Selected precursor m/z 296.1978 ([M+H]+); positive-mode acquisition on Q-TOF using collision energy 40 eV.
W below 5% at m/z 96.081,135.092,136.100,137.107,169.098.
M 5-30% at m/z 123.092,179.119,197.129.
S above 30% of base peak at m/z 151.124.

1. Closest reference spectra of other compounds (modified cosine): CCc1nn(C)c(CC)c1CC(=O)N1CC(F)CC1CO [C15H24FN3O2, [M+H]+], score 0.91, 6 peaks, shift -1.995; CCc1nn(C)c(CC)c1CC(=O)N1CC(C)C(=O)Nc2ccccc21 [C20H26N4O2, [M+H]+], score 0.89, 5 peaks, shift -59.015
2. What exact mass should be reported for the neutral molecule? 295.1896
3. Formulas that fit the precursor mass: C15H25N3O3 (+3.2 ppm), C13H22FN7 (-5.2 ppm), C15H28ClF2N (+9.1 ppm); 14 CHNOPSFCl formulas within 10 ppm
4. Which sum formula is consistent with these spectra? C15H25N3O3
5. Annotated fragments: 179.119 C10H15N2O+; 151.124 C9H15N2+; 123.092 C7H11N2+
6. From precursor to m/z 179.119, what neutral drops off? C5H11NO2
7. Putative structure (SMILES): OC(=O)CN(CCC)C(=O)Cc1c(CC)nn(C)c1CC
8. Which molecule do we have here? 2-[2-(3,5-diethyl-1-methyl-1H-pyrazol-4-yl)-N-propylacetamido]acetic acid
